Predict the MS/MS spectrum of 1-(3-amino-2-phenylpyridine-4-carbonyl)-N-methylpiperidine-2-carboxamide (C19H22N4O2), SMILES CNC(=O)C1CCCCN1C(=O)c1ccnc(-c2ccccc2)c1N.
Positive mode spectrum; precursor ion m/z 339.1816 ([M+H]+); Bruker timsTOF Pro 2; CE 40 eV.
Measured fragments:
Mass = 84.0811 142.0661 169.0766 171.0923 197.0715 280.1451 339.1822
INTENSITY = 17 15 68 19 100 21 45
label = [C5H10N+] - [C11H9N2+] [C11H11N2+] [C12H9N2O+] [C17H18N3O+] [C19H23N4O2+]
